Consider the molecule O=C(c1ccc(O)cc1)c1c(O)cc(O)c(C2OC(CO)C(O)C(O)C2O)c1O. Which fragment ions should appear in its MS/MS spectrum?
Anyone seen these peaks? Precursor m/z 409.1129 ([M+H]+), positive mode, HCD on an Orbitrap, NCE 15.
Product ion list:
• 121.029 = 6 C7H5O2+
• 195.029 = 20 C9H7O5+
• 247.060 = 8 C13H11O5+
• 259.060 = 31 C14H11O5+
• 261.039 = 11 C13H9O6+
• 271.060 = 51 C15H11O5+
• 279.050 = 6 C13H11O7+
• 285.076 = 10 C16H13O5+
• 289.071 = 75 C15H13O6+
• 313.071 = 100 C17H13O6+
• 325.071 = 63 C18H13O6+
• 337.071 = 12 C19H13O6+
• 343.081 = 11 C18H15O7+
• 355.081 = 45 C19H15O7+
• 373.092 = 43 C19H17O8+
• 391.103 = 42 C19H19O9+
